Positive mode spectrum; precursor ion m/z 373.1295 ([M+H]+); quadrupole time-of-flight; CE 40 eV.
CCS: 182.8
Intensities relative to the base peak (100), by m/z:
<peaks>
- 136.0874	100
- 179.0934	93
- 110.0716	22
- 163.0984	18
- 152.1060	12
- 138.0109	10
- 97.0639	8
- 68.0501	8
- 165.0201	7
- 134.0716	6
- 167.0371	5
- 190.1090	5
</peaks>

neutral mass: 372.1214
fragments: 179.0934 C8H11N4O+; 163.0984 C8H11N4+; 136.0874 C7H10N3+; 110.0716 C5H8N3+; 97.0639 C6H9O+
formula: C16H17ClN8O
groups: amide; benzene ring; aryl chloride
smiles: Cc1nc2n(n1)CC(NC(=O)Cn1nnc(-c3ccc(Cl)cc3)n1)CC2
